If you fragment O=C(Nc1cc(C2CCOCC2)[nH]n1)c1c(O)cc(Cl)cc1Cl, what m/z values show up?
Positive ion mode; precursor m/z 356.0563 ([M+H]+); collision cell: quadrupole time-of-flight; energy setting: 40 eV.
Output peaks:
| m/z | intensity % | Ion |
| ----- | ----- | ----- |
| 168.114 | 100 | C8H14N3O+ |
| 338.047 | 33 | C15H14Cl2N3O2+ |
| 150.103 | 33 | C8H12N3+ |
| 138.103 | 19 | C7H12N3+ |
| 188.951 | 7 | C7H3Cl2O2+ |
| 96.056 | 7 | C4H6N3+ |
| 176.082 | 5 | C9H10N3O+ |
| 133.077 | 5 | C8H9N2+ |
CCS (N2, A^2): 183.9
